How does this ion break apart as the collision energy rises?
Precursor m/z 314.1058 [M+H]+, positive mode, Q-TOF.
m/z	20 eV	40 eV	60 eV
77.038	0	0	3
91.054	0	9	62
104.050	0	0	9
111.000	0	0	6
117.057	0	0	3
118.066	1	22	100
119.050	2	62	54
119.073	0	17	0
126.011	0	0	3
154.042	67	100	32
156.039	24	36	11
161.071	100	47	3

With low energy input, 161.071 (C9H9N2O+) is the prominent product ion; with high energy input, 118.066 (C8H8N+) is.
FRAGMENTS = 161.071 C9H9N2O+, 154.042 C8H9ClN+, 119.073 C8H9N+, 118.066 C8H8N+, 91.054 C7H7+
FORMULA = C17H16ClN3O
NAME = 4-chloro-N-{1-[5-(3-methylphenyl)-1,3,4-oxadiazol-2-yl]ethyl}aniline
SMILES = Cc1cccc(-c2nnc(C(C)Nc3ccc(Cl)cc3)o2)c1
